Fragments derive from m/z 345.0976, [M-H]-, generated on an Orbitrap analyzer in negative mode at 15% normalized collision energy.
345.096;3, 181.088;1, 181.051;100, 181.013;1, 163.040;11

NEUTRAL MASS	346.1053
FORMULA	C18H18O7
FRAGMENTS	181.051 C9H9O4-, 163.040 C9H7O3-
SMILES	Cc1cc(C(=O)Oc2c(C)cc(C(=O)O)c(O)c2C)c(O)c(C)c1O
NAME	4-(2,4-dihydroxy-3,5-dimethylbenzoyl)oxy-2-hydroxy-3,5-dimethylbenzoic acid
